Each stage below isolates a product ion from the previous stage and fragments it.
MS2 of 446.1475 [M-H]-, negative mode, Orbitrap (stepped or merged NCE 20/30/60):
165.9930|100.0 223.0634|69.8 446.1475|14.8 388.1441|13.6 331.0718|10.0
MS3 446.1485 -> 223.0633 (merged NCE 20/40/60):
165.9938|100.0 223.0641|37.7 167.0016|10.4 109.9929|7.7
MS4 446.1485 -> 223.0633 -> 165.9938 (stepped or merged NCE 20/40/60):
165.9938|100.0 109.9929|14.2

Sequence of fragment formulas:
C22H25ClN3O5- -(C11H13NO4)-> C11H12ClN2O- -(C4H9)-> C7H3ClN2O-
- What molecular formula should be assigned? C22H26ClN3O5
- Predicted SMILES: c1c(NC(=O)Cn2c3ccc(Cl)cc3c(=O)n2C(C)(C)C)cc(OC)c(OC)c1OC
